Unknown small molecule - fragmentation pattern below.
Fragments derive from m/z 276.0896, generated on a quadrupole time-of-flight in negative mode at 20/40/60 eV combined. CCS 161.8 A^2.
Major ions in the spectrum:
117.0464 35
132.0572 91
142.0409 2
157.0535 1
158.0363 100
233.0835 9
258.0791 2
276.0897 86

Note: [M-H]- assumed; M = 276.0896 + 1.0073 = 277.0969 Da.
Searched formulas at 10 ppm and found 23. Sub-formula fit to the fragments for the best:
C7H13ClFN9 +0.8 ppm, 95%
C15H11N5O +1.9 ppm, 99%
C12H12FN5O2 -2.3 ppm, 94%
C13H16N3O2P -4.1 ppm, 94%
Evidence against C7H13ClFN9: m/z 258.0791 is matched only by C15H8N5- from C15H11N5O.
Preferred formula C15H11N5O -- +1.9 ppm, RDBE 13, strongest fragment support.
Interpretation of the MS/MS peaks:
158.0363 C8H4N3O-, loss of C7H6N2
132.0572 C7H6N3-, loss of C8H4N2O
117.0464 C7H5N2-, loss of C8H5N3O
Interpreted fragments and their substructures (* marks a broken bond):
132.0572 *Nc1nc2ccccc2[nH]1
We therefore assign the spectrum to O=C(Nc1nc2ccccc2[nH]1)c1n[nH]c2ccccc12, a compound of formula C15H11N5O.
